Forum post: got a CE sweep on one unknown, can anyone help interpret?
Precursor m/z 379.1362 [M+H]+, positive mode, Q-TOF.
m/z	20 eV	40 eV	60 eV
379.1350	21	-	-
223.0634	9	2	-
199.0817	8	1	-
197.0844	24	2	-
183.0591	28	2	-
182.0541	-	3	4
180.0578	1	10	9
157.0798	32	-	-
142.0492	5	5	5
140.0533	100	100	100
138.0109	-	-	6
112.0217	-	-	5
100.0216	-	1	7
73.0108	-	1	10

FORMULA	C18H23ClN4OS
SMILES	Cc1csc(C(C)(C)NC(=O)NC2CCN(c3ccc(Cl)cc3)C2)n1
